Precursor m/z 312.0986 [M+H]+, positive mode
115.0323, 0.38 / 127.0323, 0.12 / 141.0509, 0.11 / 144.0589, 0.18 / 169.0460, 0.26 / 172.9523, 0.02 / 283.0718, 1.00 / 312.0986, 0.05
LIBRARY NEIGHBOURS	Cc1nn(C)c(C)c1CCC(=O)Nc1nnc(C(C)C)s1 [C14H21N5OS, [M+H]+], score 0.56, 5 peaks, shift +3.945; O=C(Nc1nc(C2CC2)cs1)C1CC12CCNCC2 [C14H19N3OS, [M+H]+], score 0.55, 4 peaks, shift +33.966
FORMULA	C14H15F2N3OS
FRAGMENTS	283.0718 C13H13F2N2OS+, 169.0460 C9H7F2O+, 144.0589 C5H10N3S+, 141.0509 C8H7F2+, 127.0323 C5H7N2S+, 115.0323 C4H7N2S+
GROUPS	primary amine; benzene ring; imidazole; aryl fluoride
NAME	Etamicastat
SMILES	C(N)Cc1c[nH]c(=S)n1C1COc2c(F)cc(F)cc2C1
INSTRUMENT	Orbitrap ID-X
COLLISION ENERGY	NCE 30
